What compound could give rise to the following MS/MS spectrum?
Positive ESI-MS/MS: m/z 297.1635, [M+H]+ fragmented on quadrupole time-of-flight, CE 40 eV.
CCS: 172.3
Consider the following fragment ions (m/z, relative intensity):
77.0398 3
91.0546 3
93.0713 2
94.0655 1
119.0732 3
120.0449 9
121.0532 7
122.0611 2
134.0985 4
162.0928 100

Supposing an [M+H]+ ion, M works out to 297.1635 - 1.0073 = 296.1562 Da.
Elemental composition C15H24N2O2S (+1.3 ppm, RDBE 5), picked from 23 formulas within 10 ppm.
What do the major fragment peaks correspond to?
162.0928 C10H12NO+, loss of C5H13NOS
121.0532 C7H7NO+, loss of C8H18NOS
120.0449 C7H6NO+, loss of C8H19NOS
119.0732 C8H9N+, loss of C7H16NO2S
91.0546 C7H7+, loss of C8H18N2O2S
Fragmentation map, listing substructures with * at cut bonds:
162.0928 *C(=O)c1cc(C)n(C2CC2)c1C
121.0532 *C(=O)c1cc(C)n(*)c1C
120.0449 *C(=O)c1cc(C)n(*)c1C
Solution: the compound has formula C15H24N2O2S and SMILES c1(C)cc(C(=O)NC(C)C(CO)SC)c(C)n1C1CC1.
